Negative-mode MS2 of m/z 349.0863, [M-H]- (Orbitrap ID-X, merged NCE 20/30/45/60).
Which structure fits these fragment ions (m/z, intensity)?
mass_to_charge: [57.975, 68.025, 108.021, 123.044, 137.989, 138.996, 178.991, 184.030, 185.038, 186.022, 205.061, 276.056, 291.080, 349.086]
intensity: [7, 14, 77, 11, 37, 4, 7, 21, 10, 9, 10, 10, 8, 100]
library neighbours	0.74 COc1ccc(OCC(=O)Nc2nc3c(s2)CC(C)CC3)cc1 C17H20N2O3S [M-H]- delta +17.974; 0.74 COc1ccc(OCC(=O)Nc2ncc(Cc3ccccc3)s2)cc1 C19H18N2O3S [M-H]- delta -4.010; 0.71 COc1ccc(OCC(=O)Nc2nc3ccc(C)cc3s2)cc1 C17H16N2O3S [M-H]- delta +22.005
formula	C16H18N2O5S
fragments	291.080 C14H15N2O3S-; 276.056 C13H12N2O3S-; 185.038 C7H9N2O2S-; 178.991 C7H3N2O2S-; 138.996 C5H3N2OS-; 137.989 C5H2N2OS-; 123.044 C7H7O2-; 108.021 C6H4O2-
smiles	C(Oc1ccc(OC)cc1)C(=O)Nc1nc(CC(=O)OCC)cs1
